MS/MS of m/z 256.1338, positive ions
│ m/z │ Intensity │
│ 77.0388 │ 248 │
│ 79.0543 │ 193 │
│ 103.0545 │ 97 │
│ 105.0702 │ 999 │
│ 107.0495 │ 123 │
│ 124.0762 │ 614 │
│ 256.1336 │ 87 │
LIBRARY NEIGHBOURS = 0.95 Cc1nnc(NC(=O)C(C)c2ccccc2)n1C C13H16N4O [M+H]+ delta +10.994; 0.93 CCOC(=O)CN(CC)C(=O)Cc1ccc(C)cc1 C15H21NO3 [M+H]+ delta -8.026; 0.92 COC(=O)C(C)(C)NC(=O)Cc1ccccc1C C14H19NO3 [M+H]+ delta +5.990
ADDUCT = [M+H]+
FORMULA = C16H17NO2
PRECURSOR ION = C16H18NO2+
FRAGMENTS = 124.0762 C7H10NO+; 107.0495 C7H7O+; 105.0702 C8H9+; 103.0545 C8H7+; 79.0543 C6H7+; 77.0388 C6H5+
DIAGNOSTIC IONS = 77.0388 = phenyl
SMILES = Cc1ccc(CC(=O)Nc2ccc(C)cc2O)cc1
INSTRUMENT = Bruker timsTOF Pro 2
COLLISION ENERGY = 20/40/60 eV combined
CCS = 160.1
